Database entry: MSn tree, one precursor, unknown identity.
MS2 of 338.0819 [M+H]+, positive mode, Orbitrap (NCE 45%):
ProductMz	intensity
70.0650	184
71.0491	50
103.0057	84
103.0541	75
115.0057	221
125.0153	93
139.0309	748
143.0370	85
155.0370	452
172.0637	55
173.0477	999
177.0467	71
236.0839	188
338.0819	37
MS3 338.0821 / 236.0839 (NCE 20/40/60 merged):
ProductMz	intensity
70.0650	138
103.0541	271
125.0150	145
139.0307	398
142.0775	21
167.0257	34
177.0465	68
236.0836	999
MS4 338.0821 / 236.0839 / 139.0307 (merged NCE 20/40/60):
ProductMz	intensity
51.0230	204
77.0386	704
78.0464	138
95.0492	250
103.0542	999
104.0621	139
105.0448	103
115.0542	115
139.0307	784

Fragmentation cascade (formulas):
C16H18Cl2N3O+, minus C3H3ClN2 gives C13H15ClNO+, minus C5H7NO gives C8H8Cl+
- MolecularFormula: C16H17Cl2N3O
- Write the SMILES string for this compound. O=C(CCc1cccc(Cl)c1)N1CC(Cn2cc(Cl)cn2)C1
